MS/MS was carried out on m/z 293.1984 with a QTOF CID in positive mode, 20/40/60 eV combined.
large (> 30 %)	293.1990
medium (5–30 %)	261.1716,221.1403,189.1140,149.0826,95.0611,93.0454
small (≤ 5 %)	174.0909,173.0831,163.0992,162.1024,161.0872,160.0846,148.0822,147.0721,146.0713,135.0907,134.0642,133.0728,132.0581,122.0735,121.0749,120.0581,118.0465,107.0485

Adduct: [M+H]+
Neutral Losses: CH4O (methanol) to 261.1716
Formula: C15H24N4O2
Smiles: COC1(C)CN(c2ncnc(N3CC(C)(OC)C3)c2C)C1
